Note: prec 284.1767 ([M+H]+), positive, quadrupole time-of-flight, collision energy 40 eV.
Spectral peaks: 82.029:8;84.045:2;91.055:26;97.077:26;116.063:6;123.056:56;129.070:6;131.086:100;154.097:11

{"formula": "C17H21N3O", "groups": "amide; benzene ring; pyrazole", "smiles": "Cc1c(C(=O)N(C)C2CCCc3ccccc32)cnn1C", "name": "N,1,5-trimethyl-N-(1,2,3,4-tetrahydronaphthalen-1-yl)-1H-pyrazole-4-carboxamide"}
